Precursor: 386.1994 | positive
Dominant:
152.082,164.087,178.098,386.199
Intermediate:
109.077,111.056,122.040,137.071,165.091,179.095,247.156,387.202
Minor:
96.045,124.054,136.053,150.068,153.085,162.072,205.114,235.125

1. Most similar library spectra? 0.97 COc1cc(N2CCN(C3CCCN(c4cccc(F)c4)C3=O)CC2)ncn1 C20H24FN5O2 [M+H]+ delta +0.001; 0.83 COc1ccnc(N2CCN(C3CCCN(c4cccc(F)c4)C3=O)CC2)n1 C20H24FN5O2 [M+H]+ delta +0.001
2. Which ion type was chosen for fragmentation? [M+H]+
3. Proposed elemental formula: C20H24FN5O2
4. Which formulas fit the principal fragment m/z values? 235.125 C13H16FN2O+, 178.098 C9H12N3O+, 164.087 C10H11FN+, 152.082 C7H10N3O+, 137.071 C7H9N2O+, 122.040 C7H5FN+, 111.056 C5H7N2O+
5. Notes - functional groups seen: lactam; methoxy; tertiary amine; benzene ring; piperazine; pyrimidine; aryl fluoride
6. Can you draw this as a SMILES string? c1(N2CCCC(N3CCN(c4cc(OC)ncn4)CC3)C2=O)ccccc1F
7. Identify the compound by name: 1-(2-fluorophenyl)-3-[4-(6-methoxypyrimidin-4-yl)piperazin-1-yl]piperidin-2-one
8. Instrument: Bruker timsTOF Pro 2
9. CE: stepped 20/40/60 eV
10. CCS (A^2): 270.7
